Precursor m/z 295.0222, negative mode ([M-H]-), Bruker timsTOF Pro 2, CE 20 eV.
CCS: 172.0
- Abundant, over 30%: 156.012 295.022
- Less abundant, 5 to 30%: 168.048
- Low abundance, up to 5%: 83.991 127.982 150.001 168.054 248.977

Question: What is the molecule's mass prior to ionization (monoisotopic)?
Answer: 296.0289
Question: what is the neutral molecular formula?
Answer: C12H12N2O3S2
Question: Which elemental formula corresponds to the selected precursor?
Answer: C12H11N2O3S2-
Question: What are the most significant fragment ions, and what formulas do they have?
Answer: 156.012 C6H6NO2S-, 150.001 C7H4NOS-, 127.982 C4H2NO2S-
Question: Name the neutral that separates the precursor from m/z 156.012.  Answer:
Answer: C6H5NOS
Question: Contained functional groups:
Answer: ester, amide, thiophene, thiazole
Question: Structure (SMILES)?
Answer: C(C)OC(=O)c1csc(CNC(=O)c2ccsc2)n1
